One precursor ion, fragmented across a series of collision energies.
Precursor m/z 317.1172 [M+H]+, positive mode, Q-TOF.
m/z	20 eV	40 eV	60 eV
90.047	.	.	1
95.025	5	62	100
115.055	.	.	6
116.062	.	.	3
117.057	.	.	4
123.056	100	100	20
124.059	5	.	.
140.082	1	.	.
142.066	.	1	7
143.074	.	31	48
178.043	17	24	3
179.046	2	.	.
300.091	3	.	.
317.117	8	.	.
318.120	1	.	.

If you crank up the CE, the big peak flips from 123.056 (C6H7N2O+) to 95.025 (C4H3N2O+).
Fragments: 178.043 C10H9ClN+, 143.074 C10H9N+, 123.056 C6H7N2O+, 95.025 C4H3N2O+
Formula: C16H17ClN4O
Smiles: CCn1cc(C(=O)NCCc2c[nH]c3ccc(Cl)cc23)cn1
